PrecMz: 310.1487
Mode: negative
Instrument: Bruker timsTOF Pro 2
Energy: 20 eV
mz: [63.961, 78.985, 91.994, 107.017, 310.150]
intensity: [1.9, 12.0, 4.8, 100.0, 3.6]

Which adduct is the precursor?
[M-H]-
Which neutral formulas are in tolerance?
C14H19F2N5O (+0.7 ppm), C16H25NO3S (+1.5 ppm), C14H27F2NS2 (+2.2 ppm), C17H18FN5 (+4.3 ppm), C9H19F6N5 (+4.9 ppm); 24 CHNOPSFCl formulas within 10 ppm
MolecularFormula:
C16H25NO3S
Key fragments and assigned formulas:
107.017 C3H7O2S-, 91.994 C2H4O2S-, 78.985 CH3O2S-
Present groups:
amide, sulfone, benzene ring
Give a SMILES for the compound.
CCc1ccc(C(NC(=O)C(C)S(C)(=O)=O)C(C)C)cc1
What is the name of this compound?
N-[1-(4-ethylphenyl)-2-methylpropyl]-2-methanesulfonylpropanamide
